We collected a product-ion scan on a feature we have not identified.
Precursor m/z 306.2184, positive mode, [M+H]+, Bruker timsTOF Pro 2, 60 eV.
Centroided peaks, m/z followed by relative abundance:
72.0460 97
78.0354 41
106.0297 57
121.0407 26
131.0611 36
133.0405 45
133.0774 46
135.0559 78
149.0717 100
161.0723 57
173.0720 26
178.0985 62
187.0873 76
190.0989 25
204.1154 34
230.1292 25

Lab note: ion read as [M+H]+, so M = 306.2184 - 1.0073 = 305.2111 Da.
Of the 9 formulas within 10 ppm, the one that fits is C17H27N3O2 (+2.6 ppm, RDBE 6).
Fragment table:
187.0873 C11H11N2O+, loss of C6H17NO
178.0985 C9H12N3O+, loss of C8H16O
161.0723 C9H9N2O+, loss of C8H19NO
149.0717 C8H9N2O+, loss of C9H19NO
135.0559 C7H7N2O+, loss of C10H21NO
133.0774 C8H9N2+, loss of C9H19NO2
133.0405 C7H5N2O+, loss of C10H23NO
106.0297 C6H4NO+, loss of C11H24N2O
72.0460 C3H6NO+, loss of C14H22N2O
Substructures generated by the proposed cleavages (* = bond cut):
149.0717 *c1ccc(C(=O)N(C)C)cn1
106.0297 *C(=O)c1ccc(*)nc1
72.0460 *C(=O)N(C)C
Conclusion: 6-(4-tert-butyl-3-hydroxypiperidin-1-yl)-N,N-dimethylpyridine-3-carboxamide, C17H27N3O2, O=C(c1ccc(N2CCC(C(C)(C)C)C(O)C2)nc1)N(C)C.
